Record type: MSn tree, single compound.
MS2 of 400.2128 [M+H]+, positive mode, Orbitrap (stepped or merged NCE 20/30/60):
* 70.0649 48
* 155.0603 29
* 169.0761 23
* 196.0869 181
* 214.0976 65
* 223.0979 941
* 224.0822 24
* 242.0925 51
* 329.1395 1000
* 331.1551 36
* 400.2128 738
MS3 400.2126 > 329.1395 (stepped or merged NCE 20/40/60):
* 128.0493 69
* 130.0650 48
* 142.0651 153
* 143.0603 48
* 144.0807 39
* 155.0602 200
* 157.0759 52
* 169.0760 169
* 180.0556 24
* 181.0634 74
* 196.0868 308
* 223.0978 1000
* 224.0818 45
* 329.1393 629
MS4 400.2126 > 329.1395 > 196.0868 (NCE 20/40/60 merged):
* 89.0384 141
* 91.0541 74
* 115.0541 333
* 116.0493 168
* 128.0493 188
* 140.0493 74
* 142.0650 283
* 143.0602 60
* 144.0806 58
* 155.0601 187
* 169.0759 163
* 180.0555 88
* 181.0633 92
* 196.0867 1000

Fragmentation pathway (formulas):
C24H26N5O+ -(C4H9N)-> C20H17N4O+
Formula: C24H25N5O. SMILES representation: c1(C)ccc(-n2ncc3c(=O)n(-c4ccc(CN5CCCC5)cc4)c(C)nc32)cc1.
